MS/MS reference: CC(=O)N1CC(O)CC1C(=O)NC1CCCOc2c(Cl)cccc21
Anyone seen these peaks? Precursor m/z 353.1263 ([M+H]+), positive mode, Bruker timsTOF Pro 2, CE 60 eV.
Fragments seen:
146.073 100
145.065 66 C10H9O+
141.011 27 C7H6ClO+
131.049 52 C9H7O+
125.016 43 C7H6Cl+
117.070 36 C9H9+
115.055 29 C9H7+
86.061 74 C4H8NO+
Collision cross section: 176.6
